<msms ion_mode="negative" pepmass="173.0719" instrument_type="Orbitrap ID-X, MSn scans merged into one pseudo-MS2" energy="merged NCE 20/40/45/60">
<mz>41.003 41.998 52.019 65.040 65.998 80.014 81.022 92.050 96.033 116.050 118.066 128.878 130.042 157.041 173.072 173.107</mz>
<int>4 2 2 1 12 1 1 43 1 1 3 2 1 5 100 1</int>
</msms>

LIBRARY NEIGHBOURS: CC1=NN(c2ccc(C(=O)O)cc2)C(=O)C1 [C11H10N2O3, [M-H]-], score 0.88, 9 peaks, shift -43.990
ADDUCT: [M-H]-
NEUTRAL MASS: 174.0793
FORMULA: C10H10N2O
RDBE: 7
NP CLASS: Alkaloids; Anthranilic acid alkaloids
NAME: edaravone
SMILES: CC1=NN(c2ccccc2)C(=O)C1
